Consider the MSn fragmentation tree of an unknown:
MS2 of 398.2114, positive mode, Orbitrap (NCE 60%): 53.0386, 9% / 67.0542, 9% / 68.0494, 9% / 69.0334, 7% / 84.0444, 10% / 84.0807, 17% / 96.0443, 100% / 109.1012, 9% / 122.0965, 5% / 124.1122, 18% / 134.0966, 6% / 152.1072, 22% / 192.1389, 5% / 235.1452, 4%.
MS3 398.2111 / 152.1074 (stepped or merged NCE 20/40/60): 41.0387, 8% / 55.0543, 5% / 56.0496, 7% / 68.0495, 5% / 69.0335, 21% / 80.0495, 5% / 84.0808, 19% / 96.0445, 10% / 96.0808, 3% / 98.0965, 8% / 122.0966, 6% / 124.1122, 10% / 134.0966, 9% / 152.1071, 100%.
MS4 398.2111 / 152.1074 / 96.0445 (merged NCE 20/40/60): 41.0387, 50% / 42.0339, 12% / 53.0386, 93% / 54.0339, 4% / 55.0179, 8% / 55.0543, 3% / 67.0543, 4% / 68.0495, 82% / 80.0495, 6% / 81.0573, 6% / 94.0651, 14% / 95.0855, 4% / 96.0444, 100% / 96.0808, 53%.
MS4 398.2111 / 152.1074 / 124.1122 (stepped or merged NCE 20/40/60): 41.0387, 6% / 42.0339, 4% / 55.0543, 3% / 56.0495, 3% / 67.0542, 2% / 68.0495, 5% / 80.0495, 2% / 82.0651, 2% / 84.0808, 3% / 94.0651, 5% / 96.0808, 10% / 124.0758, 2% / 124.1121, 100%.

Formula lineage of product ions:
C19H32N3O4S+, minus C10H18N2O3S gives C9H14NO+, minus C4H8 gives C5H6NO+
C19H32N3O4S+, minus C10H18N2O3S gives C9H14NO+, minus CO gives C8H14N+
1. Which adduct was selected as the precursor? [M+H]+
2. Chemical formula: C19H31N3O4S
3. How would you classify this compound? N-acylpyrrolidines
4. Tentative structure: CC(C)C1C(=O)N(S(C)(=O)=O)C2CCN(C(=O)C=CCN3CCCCC3)C12
